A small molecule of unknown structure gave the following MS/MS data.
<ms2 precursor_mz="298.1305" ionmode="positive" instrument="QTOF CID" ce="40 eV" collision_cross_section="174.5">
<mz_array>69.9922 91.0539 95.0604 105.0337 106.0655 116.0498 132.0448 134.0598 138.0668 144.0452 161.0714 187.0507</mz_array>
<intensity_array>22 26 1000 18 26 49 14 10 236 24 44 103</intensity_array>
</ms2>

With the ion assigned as [M+H]+, the free molecule has mass 298.1305 - 1.0073 = 297.1232.
25 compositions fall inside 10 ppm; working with C15H15N5O2 (+2.2 ppm; RDBE 11).
Peak-by-peak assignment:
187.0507 C10H7N2O2+, loss of C5H9N3
161.0714 C9H9N2O+, loss of C6H7N3O
138.0668 C6H8N3O+, loss of C9H8N2O
116.0498 C8H6N+, loss of C7H10N4O2
95.0604 C5H7N2+, loss of C10H9N3O2
Pieces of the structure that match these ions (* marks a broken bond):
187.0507 *C(=O)Nc1cc(-c2ccccc2)on1
161.0714 *Nc1cc(-c2ccccc2)on1
138.0668 *C(=O)NCc1nccn1C
95.0604 *Cc1nccn1C
The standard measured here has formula C15H15N5O2 and structure c1cnc(CNC(=O)Nc2cc(-c3ccccc3)on2)n1C.
